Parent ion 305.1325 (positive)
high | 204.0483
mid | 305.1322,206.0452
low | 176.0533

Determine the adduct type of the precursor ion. [M+H]+. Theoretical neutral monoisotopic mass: 304.1245. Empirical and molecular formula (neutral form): C16H20N2O2S. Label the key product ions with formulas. 204.0483 C11H10NOS+. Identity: 4,5-dimethyl-N-[(oxolan-3-yl)methyl]-2-(1H-pyrrol-1-yl)thiophene-3-carboxamide. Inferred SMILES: Cc1sc(-n2cccc2)c(C(=O)NCC2CCOC2)c1C. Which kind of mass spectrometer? Bruker timsTOF Pro 2. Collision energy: 20 eV. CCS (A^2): 168.6.
